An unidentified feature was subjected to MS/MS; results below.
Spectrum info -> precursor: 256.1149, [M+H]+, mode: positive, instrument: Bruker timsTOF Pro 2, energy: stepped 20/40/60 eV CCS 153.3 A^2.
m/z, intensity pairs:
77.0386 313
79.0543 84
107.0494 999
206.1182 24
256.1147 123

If [M+H]+ is correct, the neutral compound is 256.1149 - 1.0073 = 255.1076 Da.
Elemental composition C13H15F2NO2 (+2.1 ppm, RDBE 6), picked from 15 formulas within 10 ppm.
Diagnostic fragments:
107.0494 C7H7O+, loss of C6H9F2NO
79.0543 C6H7+, loss of C7H9F2NO2
77.0386 C6H5+, loss of C7H11F2NO2; phenyl
Thus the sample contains rac-(1R,3S)-2,2-difluoro-N-[(3-hydroxyphenyl)methyl]-N,3-dimethylcyclopropane-1-carboxamide (C13H15F2NO2), drawn as N(C)(Cc1cccc(O)c1)C(=O)C1C(C)C1(F)F.
